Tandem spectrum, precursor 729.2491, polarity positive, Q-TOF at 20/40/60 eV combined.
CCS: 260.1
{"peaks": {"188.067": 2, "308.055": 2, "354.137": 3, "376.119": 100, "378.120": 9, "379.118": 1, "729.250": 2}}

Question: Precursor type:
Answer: [2M+Na]+
Question: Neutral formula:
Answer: C17H23NO5S
Question: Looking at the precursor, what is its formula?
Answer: C34H46N2NaO10S2+
Question: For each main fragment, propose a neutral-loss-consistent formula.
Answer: 376.119 C17H23NNaO5S+
Question: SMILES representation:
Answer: C1CCOc2ccc(NC(=O)CCS(=O)(=O)C3CCCC3)cc2O1
